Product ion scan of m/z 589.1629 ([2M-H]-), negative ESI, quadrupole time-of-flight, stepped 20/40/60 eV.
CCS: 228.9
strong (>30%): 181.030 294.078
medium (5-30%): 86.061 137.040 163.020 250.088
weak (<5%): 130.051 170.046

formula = C14H14FNO5
fragments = 294.078 C14H13FNO5-, 250.088 C13H13FNO3-, 137.040 C8H6FO-
smiles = O=C(O)C1COCCN1C(=O)C1Cc2cc(F)ccc2O1
name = 4-(5-fluoro-2,3-dihydro-1-benzofuran-2-carbonyl)morpholine-3-carboxylic acid
